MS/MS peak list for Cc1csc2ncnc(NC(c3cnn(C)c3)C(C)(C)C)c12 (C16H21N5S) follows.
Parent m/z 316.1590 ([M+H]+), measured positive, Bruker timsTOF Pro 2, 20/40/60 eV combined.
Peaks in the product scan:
83.062 [6][C4H7N2+] 95.062 [24][C5H7N2+] 109.077 [21] 121.077 [2] 151.124 [100][C9H15N2+] 166.044 [4][C7H8N3S+] 316.159 [16][C16H22N5S+]
Ion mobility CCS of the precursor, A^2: 178.7
